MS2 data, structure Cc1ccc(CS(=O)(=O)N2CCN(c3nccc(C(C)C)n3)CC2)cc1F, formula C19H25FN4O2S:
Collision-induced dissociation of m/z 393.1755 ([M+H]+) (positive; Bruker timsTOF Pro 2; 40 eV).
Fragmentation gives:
<pre>
77.0394|3%
103.0551|5%
123.0611|100% C8H8F+
138.1035|6%
164.1192|7%
205.1459|8%
</pre>
Collision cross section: 190.6
